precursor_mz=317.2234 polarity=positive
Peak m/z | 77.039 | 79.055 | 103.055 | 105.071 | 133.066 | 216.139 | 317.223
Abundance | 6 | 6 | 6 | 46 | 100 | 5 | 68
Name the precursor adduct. [M+H]+. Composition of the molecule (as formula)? C19H28N2O2. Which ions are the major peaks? 133.066 C9H9O+, 105.071 C8H9+, 103.055 C8H7+, 79.055 C6H7+, 77.039 C6H5+. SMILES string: C1CC(N2CCOCC2C)CCN1C(=O)c1cccc(C)c1C. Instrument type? Bruker timsTOF Pro 2. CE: stepped 20/40/60 eV. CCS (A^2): 172.4.
